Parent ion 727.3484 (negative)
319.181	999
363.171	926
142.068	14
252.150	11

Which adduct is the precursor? [2M-H]-
Best-fit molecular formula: C22H24N2O3
Rings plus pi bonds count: 12
Which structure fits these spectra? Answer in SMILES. COc1cccc(C(C(=O)O)N2CCC(c3c[nH]c4ccccc34)CC2)c1
Which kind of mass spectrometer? Bruker timsTOF Pro 2
CE: stepped 20/40/60 eV
Collision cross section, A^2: 272.3
